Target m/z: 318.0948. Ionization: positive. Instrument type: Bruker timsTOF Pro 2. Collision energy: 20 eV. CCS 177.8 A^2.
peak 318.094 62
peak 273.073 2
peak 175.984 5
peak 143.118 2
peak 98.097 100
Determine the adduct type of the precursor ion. [M+H]+
Theoretical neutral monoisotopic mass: 317.0868
What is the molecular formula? C12H19N3O3S2
What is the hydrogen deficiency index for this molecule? 5
Moieties: amide, secondary amine, sulfonamide, pyrrolidine, thiophene
Structure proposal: CC1(C)CCNC1C(=O)NCc1ccc(S(N)(=O)=O)s1
